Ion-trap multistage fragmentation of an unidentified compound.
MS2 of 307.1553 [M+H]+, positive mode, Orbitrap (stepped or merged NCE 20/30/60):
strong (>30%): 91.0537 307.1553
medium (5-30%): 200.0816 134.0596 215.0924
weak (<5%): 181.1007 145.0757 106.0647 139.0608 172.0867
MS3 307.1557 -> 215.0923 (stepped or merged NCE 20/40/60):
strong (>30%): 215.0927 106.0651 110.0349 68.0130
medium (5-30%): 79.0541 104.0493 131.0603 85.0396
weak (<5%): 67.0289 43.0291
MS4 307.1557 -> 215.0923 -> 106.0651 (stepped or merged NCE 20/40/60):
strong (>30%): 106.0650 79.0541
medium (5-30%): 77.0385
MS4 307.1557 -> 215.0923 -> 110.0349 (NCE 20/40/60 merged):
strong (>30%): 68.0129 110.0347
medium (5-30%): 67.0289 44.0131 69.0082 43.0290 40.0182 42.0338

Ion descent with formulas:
C18H19N4O+ -(C7H8)-> C11H11N4O+ -(C4H3N3O)-> C7H8N+
C18H19N4O+ -(C7H8)-> C11H11N4O+ -(C7H7N)-> C4H4N3O+
Predicted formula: C18H18N4O. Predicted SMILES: Nc1cc(=O)nc(N(Cc2ccccc2)Cc2ccccc2)[nH]1.
